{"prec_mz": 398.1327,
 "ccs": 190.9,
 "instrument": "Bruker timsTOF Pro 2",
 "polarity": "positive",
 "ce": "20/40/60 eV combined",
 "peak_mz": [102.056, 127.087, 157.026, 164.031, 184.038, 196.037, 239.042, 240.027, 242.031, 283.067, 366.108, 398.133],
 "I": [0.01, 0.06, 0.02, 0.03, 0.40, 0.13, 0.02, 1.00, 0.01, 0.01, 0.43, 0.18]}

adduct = [M+H]+
formula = C18H18F3N3O4
groups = amide, methoxy, carbamate, benzene ring, pyridine, piperazine, trifluoromethyl
smiles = COC(=O)N1CCN(C(=O)c2cc3ccc(C(F)(F)F)cc3[nH]c2=O)CC1C
name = methyl (2S)-2-methyl-4-[2-oxo-7-(trifluoromethyl)-1,2-dihydroquinoline-3-carbonyl]piperazine-1-carboxylate
